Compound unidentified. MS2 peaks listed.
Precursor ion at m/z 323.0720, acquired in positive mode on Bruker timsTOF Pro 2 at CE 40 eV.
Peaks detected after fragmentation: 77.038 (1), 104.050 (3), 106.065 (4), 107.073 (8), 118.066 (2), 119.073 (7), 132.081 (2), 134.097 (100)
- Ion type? [M+H]+
- Precursor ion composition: C16H17Cl2N2O+
- Based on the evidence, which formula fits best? C16H16Cl2N2O
- Which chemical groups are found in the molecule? amide, aniline nitrogen, benzene ring, aryl chloride
- Assigned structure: CC(C(=O)Nc1ccc(Cl)cc1Cl)N(C)c1ccccc1
- Record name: N-(2,4-dichlorophenyl)-2-[methyl(phenyl)amino]propanamide
